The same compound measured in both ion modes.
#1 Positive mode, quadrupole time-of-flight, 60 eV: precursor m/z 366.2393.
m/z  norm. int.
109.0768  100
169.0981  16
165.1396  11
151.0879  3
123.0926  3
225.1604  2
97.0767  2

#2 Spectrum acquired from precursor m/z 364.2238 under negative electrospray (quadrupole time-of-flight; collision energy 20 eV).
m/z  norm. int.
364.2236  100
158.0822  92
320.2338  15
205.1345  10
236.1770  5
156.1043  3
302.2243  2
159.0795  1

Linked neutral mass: 365.2320 from 366.2393 as [M+H]+, 365.2311 from 364.2238 as [M-H]-
1. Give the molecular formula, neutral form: C19H31N3O4
2. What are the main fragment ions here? from the [M-H]- precursor, 320.2338 C18H30N3O2-; 236.1770 C13H22N3O-; 205.1345 C12H17N2O-; 158.0822 C7H12NO3-
3. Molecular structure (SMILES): Cc1nn(CC(C)C)c(C)c1CCC(=O)N(CC(=O)O)C1CCOCC1
